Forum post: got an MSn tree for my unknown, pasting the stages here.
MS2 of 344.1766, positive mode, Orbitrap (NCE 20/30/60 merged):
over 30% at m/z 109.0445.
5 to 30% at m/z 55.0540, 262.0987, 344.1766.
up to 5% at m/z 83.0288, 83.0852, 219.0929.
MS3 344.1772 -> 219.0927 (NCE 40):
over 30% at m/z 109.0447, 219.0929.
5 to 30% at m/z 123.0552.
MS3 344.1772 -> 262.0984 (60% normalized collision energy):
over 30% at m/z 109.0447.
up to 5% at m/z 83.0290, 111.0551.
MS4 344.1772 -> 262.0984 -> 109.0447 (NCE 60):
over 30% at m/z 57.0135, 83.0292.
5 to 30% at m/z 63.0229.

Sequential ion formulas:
C19H23FN3O2+ -(C6H10)-> C13H13FN3O2+ -(C6H7N3O2)-> C7H6F+
Adduct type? [M+H]+. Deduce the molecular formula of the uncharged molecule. C19H22FN3O2. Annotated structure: c1ccc(CN(C(=O)c2ccc(=O)n(C)n2)C2CCCCC2)c(F)c1.
